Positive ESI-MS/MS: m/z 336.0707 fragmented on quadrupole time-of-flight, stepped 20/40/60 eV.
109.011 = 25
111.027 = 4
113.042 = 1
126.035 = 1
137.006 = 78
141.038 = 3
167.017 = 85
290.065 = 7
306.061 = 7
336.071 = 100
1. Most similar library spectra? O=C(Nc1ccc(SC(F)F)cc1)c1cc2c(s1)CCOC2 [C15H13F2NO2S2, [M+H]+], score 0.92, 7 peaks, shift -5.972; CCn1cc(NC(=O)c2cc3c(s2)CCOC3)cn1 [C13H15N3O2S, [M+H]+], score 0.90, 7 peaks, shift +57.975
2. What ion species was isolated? [M+H]+
3. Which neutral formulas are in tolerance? C10H20Cl2FN3O2S (-0.9 ppm), C16H14FNO4S (+2.0 ppm), C9H23ClN3O2PS2 (-7.0 ppm), C13H18FNO4S2 (-8.1 ppm), C9H19FNO7PS (+9.1 ppm); 88 CHNOPSFCl formulas within 10 ppm
4. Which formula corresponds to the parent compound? C16H14FNO4S
5. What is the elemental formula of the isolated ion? C16H15FNO4S+
6. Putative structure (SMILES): O=C(O)Cc1ccc(NC(=O)c2cc3c(s2)CCOC3)cc1F
